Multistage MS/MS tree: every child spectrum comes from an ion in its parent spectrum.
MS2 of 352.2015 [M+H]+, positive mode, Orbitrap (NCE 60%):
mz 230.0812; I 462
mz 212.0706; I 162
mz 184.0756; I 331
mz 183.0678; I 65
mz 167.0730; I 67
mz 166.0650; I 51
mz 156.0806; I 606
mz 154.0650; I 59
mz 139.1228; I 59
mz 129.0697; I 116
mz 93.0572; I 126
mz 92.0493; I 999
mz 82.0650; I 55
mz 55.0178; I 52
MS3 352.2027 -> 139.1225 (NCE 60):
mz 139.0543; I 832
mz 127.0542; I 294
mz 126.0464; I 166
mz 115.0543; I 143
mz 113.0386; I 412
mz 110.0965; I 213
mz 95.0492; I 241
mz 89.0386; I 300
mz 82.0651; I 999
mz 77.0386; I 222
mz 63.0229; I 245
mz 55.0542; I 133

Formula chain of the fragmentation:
C21H26N3O2+ -(C13H11NO2)-> C8H15N2+
Q: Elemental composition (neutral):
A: C21H25N3O2
Q: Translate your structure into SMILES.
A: O=C(c1cccc(OCc2cccnc2)c1)N1CCC2CNCC2CC1
